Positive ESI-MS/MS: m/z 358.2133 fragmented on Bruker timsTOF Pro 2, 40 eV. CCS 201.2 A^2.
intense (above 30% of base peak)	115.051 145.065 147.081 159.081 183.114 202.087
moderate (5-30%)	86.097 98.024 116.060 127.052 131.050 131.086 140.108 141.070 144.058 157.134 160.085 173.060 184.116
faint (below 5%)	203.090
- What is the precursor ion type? [M+H]+
- Write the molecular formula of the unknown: C20H27N3O3
- SMILES: O=C(CCNC(=O)N1CC=C(c2ccc(O)cc2)CC1)NC1CCCC1
- Compound: N-cyclopentyl-3-{[4-(4-hydroxyphenyl)-1,2,3,6-tetrahydropyridine-1-carbonyl]amino}propanamide
